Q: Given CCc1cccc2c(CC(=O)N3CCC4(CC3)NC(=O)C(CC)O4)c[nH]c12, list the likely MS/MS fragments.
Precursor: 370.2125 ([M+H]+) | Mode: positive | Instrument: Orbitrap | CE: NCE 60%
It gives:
70.0648 208
82.0648 260
86.0597 28
143.0729 69
158.0963 999
177.0775 24
